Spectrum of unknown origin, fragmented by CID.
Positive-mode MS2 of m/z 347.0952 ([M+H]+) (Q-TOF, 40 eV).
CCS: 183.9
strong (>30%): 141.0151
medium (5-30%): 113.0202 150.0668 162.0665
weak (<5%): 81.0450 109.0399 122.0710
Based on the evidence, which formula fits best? C16H12F2N4O3. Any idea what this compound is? 2-[(3,5-difluorophenyl)formamido]-N-{3-methyl-[1,2]oxazolo[5,4-b]pyridin-5-yl}acetamide. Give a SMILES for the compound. Cc1noc2ncc(NC(=O)CNC(=O)c3cc(F)cc(F)c3)cc12.
